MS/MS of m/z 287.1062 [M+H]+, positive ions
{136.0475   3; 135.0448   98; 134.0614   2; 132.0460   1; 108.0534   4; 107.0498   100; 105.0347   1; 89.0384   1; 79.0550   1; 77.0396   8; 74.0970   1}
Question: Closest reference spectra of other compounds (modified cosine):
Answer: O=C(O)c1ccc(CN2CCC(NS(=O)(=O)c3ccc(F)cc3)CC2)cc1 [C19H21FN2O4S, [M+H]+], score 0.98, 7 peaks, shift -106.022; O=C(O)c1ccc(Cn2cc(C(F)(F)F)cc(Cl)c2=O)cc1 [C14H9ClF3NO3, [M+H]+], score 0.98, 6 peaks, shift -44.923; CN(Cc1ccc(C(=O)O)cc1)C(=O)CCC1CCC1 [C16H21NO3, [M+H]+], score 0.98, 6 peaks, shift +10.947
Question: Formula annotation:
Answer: C12H18N2O4S
Question: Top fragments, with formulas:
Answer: 135.0448 C8H7O2+, 107.0498 C7H7O+, 77.0396 C6H5+
Question: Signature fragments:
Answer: 77.0396 = phenyl
Question: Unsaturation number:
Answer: 5
Question: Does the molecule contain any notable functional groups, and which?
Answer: carboxylic acid; sulfonamide; benzene ring
Question: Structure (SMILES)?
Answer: CCN(CC)S(=O)(=O)NCc1ccc(C(=O)O)cc1
Question: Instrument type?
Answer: Bruker timsTOF Pro 2
Question: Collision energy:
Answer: 40 eV
Question: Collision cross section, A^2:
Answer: 157.8
